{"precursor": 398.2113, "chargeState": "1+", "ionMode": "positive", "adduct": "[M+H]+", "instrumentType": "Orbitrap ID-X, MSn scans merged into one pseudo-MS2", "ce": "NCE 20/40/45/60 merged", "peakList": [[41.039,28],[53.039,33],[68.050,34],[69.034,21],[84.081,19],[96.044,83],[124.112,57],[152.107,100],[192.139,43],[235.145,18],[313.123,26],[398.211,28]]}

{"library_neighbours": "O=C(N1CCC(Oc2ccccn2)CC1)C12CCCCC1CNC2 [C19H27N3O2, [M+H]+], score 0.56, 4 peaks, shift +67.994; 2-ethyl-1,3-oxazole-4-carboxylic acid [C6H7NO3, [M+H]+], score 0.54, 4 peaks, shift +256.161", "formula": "C19H31N3O4S", "fragments": "313.123 C14H21N2O4S+, 192.139 C12H18NO+, 152.107 C9H14NO+, 124.112 C8H14N+, 96.044 C5H6NO+, 68.050 C4H6N+, 53.039 C4H5+, 41.039 C3H5+", "class": "Pyrrolidines / N-acylpyrrolidines", "smiles": "CC(C)C1C(=O)N(S(C)(=O)=O)C2CCN(C(=O)C=CCN3CCCCC3)C12"}
